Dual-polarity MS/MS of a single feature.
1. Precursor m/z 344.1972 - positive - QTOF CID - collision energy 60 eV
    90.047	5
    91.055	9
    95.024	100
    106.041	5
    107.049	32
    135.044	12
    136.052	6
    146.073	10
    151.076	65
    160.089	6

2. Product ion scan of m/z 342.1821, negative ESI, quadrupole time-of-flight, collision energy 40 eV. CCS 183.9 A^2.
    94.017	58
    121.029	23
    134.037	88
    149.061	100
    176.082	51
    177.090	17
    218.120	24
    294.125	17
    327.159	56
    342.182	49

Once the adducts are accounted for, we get 343.1899 from 344.1972 as [M+H]+; 343.1894 from 342.1821 as [M-H]-.
Top-ranked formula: C19H25N3O3. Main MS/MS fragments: from the [M+H]+ precursor, 151.076 C9H11O2+; 146.073 C8H8N3+; 135.044 C8H7O2+; 107.049 C7H7O+; 95.024 C4H3N2O+. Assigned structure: COc1ccc(CCC2CCCCN2C(=O)c2cnc[nH]2)cc1OC.
